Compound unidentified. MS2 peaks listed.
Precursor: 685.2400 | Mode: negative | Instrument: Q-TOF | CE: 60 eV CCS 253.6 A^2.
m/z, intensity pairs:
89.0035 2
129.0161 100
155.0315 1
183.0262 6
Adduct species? [2M-H]-. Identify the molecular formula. C16H19F2NO5. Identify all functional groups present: carboxylic acid, amide, benzene ring, aryl fluoride. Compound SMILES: CC(Oc1ccc(F)c(F)c1)C(=O)N(CC(=O)O)C1CCOCC1.
